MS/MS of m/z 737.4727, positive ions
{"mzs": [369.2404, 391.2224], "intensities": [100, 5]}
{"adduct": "[2M+H]+", "formula": "C20H28N6O", "instrument": "Bruker timsTOF Pro 2", "collision_energy": "20 eV", "ccs": "280.3"}
